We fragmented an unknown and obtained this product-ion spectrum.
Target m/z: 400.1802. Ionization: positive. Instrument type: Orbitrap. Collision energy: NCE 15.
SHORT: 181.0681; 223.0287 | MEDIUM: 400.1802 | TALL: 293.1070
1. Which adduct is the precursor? [M+H]+
2. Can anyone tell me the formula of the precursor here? C20H26N5O2S+
3. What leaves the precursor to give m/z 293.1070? C7H9N
4. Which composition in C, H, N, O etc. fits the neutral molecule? C20H25N5O2S
5. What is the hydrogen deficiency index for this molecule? 11
6. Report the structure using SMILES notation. n1c2c(=O)n(CCC(C)C)c(SCC(=O)N(C)c3ccccc3)nc2cn1C
